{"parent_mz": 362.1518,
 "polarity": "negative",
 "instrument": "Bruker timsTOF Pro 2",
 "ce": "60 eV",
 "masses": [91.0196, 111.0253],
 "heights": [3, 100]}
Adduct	[M+HCOO]-
Neutral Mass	317.1540
Candidate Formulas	C17H20FN3O2 (-1.1 ppm), C9H22ClF2N7O (-2.0 ppm), C10H25F2N5S2 (+5.2 ppm); 30 CHNOPSFCl formulas within 10 ppm
Formula	C17H20FN3O2
Smiles	CC(COc1ccc(F)cc1)NC(=O)N(C)Cc1cccnc1
